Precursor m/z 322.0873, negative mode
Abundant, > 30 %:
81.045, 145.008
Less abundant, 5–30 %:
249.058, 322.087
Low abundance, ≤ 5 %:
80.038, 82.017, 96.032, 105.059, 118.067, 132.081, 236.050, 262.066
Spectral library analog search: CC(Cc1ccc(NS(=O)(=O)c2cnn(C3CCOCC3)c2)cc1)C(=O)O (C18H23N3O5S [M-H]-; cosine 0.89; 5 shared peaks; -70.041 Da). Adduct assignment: [M-H]-. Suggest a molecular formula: C14H17N3O4S. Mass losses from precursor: C2H4O2 (acetic acid) to 262.066. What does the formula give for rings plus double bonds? 8. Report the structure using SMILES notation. c1(NS(=O)(=O)c2cn(C)cn2)ccc(CCCC(=O)O)cc1. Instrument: Bruker timsTOF Pro 2. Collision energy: 40 eV. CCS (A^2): 165.8.
